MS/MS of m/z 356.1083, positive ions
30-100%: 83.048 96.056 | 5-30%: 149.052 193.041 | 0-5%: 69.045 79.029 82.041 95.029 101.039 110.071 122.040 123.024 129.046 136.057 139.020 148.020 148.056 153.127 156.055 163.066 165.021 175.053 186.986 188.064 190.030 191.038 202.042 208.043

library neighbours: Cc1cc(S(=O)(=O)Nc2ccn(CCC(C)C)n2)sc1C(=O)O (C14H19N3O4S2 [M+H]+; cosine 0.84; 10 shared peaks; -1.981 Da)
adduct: [M+H]+
formula: C15H18FN3O4S
smiles: CC(C)CCn1ccc(NS(=O)(=O)c2ccc(C(=O)O)c(F)c2)n1
instrument: Bruker timsTOF Pro 2
collision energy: 60 eV
ccs: 185.1
